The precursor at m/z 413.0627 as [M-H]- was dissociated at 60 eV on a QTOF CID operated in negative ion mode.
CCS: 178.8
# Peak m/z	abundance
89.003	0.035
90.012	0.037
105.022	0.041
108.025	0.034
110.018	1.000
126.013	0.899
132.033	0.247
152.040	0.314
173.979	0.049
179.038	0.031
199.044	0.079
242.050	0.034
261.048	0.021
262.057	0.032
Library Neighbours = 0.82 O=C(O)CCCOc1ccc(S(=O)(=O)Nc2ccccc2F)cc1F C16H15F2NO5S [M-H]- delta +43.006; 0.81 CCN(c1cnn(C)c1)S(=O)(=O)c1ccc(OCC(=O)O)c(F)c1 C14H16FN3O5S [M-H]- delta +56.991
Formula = C17H16F2N2O6S
Fragments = 199.044 C9H11O3S-, 132.033 C7H4N2O-, 110.018 C6H3FO-
Rdbe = 10
Groups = carboxylic acid, amide, aniline nitrogen, sulfonamide, benzene ring, aryl fluoride
Smiles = NC(=O)c1ccc(NS(=O)(=O)c2ccc(OCCCC(=O)O)c(F)c2)c(F)c1
